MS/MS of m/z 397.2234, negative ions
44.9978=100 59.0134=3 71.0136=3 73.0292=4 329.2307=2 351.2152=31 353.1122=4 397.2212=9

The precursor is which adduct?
[M+HCOO]-
Possible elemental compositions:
C20H32O5 (+0.6 ppm), C21H36S2 (-1.8 ppm), C11H26F2N10O (-2.0 ppm); 13 CHNOPSFCl formulas within 5 ppm
Suggest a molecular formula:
C20H32O5
The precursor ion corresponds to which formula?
C21H33O7-
Can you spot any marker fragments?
59.0134 = acetate or sugar cross-ring ion
NP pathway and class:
Terpenoids; Diterpenoids
Substructure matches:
ester, ketone, alcohol
Give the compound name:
Sterebin B
Which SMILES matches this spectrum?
C1CCC2(C)C(C(OC(C)=O)C(O)C(C)(O)C2C=CC(C)=O)C1(C)C
MS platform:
Orbitrap ID-X
CE:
stepped or merged NCE 15/20/60
